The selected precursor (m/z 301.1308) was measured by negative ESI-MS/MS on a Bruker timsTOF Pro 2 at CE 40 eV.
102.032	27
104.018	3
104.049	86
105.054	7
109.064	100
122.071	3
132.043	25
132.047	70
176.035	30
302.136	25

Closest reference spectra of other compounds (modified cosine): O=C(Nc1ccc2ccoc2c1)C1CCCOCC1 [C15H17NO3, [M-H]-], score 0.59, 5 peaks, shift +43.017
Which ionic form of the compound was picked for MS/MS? [M-H]-
Molecular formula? C15H18N4O3
What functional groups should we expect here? carboxylic acid, urea, benzene ring, pyrazole
Tentative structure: Cc1nn(C)c(C)c1NC(=O)NCc1cccc(C(=O)O)c1
